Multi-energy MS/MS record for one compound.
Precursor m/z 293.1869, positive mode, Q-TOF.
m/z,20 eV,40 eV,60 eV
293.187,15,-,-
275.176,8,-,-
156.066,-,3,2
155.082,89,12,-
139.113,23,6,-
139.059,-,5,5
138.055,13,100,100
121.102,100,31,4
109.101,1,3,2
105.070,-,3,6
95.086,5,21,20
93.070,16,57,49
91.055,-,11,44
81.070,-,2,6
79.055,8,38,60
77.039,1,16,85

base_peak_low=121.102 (C9H13+); base_peak_high=138.055 (C7H8NO2+)
1. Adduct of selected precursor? [M+H]+
2. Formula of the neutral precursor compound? C16H24N2O3
3. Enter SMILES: CC(C)c1cc(C(=O)NC2CCOC23CCCCC3)no1
